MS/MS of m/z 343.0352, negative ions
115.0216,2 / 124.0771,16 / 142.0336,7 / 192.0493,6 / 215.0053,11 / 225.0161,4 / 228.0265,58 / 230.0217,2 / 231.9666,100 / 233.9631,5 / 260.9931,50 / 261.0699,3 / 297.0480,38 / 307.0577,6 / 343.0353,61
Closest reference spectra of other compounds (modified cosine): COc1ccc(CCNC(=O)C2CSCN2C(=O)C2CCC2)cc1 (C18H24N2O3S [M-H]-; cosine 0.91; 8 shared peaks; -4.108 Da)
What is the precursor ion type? [M-H]-
Neutral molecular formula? C14H17ClN2O2S2
What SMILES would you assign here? O=C(NCc1ccc(Cl)s1)C1CSCN1C(=O)C1CCC1
MS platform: Bruker timsTOF Pro 2
Energy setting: 20 eV
Collision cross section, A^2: 177.8
